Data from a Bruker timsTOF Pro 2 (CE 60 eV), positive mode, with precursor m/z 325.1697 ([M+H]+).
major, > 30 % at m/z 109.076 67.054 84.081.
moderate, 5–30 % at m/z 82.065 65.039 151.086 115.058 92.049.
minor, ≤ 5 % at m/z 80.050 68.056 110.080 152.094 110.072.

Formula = C15H24N4O2S
Smiles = CSC1CCCC1NC(=O)NC1(c2noc(C)n2)CCCC1
